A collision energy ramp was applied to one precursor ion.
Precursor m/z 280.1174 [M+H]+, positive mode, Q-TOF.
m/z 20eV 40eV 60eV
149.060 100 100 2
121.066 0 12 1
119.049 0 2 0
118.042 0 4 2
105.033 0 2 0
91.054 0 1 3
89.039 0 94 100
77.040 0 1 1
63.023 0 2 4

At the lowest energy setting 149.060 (C9H9O2+) is the base peak; at the highest, 89.039 (C7H5+) is.
Question: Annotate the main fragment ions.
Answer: 149.060 C9H9O2+; 121.066 C8H9O+; 89.039 C7H5+
Question: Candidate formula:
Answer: C14H17NO5
Question: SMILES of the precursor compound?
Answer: C1(C(=O)O)COCCN1C(=O)c1ccc(COC)cc1
